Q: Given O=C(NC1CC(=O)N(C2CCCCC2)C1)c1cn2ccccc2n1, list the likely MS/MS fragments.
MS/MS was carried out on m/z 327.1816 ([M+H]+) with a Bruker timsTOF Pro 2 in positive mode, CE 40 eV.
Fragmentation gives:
<pre>
mass_to_charge:145.0405, RelativeIntensity:100
mass_to_charge:84.0449, RelativeIntensity:51
mass_to_charge:166.1234, RelativeIntensity:33
mass_to_charge:162.0675, RelativeIntensity:11
mass_to_charge:117.0454, RelativeIntensity:6
mass_to_charge:163.0517, RelativeIntensity:4
mass_to_charge:83.0861, RelativeIntensity:3
</pre>
CCS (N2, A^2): 188.4
